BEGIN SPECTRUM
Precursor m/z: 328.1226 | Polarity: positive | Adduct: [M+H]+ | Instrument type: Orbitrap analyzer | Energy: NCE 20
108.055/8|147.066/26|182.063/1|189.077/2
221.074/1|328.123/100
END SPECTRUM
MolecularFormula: C16H17N5OS. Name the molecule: 3-({IMIDAZO[1,2-A]PYRAZIN-3-YL}AMINO)-N-[4-(METHYLSULFANYL)PHENYL]PROPANAMIDE. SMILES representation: CSc1ccc(NC(=O)CCNc2cnc3cnccn23)cc1.
